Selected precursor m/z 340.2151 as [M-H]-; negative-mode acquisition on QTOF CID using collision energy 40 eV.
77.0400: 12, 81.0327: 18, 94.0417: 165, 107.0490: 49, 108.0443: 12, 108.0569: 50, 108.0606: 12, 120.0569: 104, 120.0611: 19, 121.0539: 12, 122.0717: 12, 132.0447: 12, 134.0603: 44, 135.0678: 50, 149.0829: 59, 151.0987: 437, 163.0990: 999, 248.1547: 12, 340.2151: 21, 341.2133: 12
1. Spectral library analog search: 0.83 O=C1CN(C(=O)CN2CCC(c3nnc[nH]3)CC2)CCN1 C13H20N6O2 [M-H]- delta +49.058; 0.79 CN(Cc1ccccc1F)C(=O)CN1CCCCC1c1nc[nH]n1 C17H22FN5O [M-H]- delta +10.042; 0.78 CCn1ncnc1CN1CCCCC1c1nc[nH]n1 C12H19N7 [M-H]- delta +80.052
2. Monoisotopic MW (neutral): 341.2216
3. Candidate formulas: C11H29ClFN9 (+1.5 ppm), C19H27N5O (+2.4 ppm), C15H32FNO6 (+3.0 ppm), C18H32ClN3O (-3.0 ppm), C11H31N7O3S (+4.3 ppm); 17 CHNOPSFCl formulas within 10 ppm
4. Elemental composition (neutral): C19H27N5O
5. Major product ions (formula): 163.0990 C8H11N4-; 151.0987 C7H11N4-; 149.0829 C7H9N4-; 135.0678 C6H7N4-; 120.0569 C6H6N3-; 108.0569 C5H6N3-; 107.0490 C7H7O-; 94.0417 C4H4N3-
6. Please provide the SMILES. CC(C)N(Cc1ccccc1)C(=O)CN1CCC(c2nnc[nH]2)CC1
